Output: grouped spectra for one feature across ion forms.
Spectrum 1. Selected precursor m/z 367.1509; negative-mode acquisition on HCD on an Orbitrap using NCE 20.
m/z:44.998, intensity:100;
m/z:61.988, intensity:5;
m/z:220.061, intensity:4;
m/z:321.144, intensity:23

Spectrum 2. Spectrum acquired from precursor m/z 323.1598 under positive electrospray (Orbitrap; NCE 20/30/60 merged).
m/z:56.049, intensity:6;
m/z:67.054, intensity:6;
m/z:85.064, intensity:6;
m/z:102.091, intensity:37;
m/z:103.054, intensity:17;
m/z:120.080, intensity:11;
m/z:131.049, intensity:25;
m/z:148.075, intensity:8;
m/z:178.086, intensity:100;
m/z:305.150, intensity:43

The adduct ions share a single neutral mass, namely 322.1527 from 367.1509 as [M+HCOO]-; 322.1525 from 323.1598 as [M+H]+.
{"formula": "C16H22N2O5", "fragments": "from the [M+H]+ precursor, 305.150 C16H21N2O4+; 178.086 C10H12NO2+; 131.049 C9H7O+; 103.054 C8H7+; 102.091 C5H12NO+", "smiles": "CC(O)(CNC(=O)NC1CCOCC1)c1ccc2c(c1)OCO2"}
